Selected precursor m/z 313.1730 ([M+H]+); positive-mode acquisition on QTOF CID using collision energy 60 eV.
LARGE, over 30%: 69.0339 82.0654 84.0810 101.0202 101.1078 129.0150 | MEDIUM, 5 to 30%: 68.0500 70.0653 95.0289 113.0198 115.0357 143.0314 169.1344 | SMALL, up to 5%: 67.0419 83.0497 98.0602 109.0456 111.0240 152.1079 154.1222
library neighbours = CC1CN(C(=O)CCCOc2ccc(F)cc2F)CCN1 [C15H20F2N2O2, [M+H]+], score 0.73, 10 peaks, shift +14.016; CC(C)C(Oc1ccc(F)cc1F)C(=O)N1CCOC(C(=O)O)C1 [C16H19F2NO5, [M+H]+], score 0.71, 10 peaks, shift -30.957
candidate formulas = C11H20N8O3 (-0.4 ppm), C11H28N4O2S2 (+1.1 ppm), C16H22F2N2O2 (+2.5 ppm), C21H25Cl (+4.0 ppm), C15H24N2O5 (-9.0 ppm); 27 CHNOPSFCl formulas within 10 ppm
formula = C16H22F2N2O2
precursor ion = C16H23F2N2O2+
fragments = 129.0150 C6H3F2O+; 101.1078 C5H13N2+; 101.0202 C5H3F2+; 84.0810 C5H10N+; 82.0654 C5H8N+
smiles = CC(C)C(Oc1ccc(F)cc1F)C(=O)N1CCC(CN)C1
